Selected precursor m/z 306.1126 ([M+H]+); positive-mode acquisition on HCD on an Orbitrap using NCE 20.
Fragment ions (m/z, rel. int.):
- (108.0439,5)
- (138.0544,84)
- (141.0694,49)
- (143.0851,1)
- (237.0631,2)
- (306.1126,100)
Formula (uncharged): C19H15NO3. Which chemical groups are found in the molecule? amide; benzene ring. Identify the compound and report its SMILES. O=C(Cc1ccc2ccccc2c1)Nc1ccc2c(c1)OCO2. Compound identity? N-(1,3-benzodioxol-5-yl)-2-(2-naphthyl)acetamide.
